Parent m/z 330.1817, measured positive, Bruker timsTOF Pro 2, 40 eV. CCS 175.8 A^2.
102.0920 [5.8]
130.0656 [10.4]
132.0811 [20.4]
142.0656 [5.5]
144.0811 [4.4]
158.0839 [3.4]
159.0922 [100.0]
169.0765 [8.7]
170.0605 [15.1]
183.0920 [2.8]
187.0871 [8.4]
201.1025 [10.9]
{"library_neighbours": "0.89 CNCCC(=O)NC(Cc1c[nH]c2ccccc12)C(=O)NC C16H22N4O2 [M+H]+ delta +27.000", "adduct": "[M+H]+", "neutral_mass": "329.1739", "candidate_formulas": "C18H23N3O3 (+1.5 ppm), C13H23F4N3O2 (+5.4 ppm), C16H20FN7 (-6.1 ppm); 35 CHNOPSFCl formulas within 10 ppm", "formula": "C18H23N3O3", "precursor_ion": "C18H24N3O3+", "fragments": "201.1025 C12H13N2O+; 170.0605 C11H8NO+; 159.0922 C10H11N2+; 132.0811 C9H10N+; 130.0656 C9H8N+", "smiles": "CC(=O)NC(Cc1c[nH]c2ccccc12)C(=O)NCC1CCOC1"}
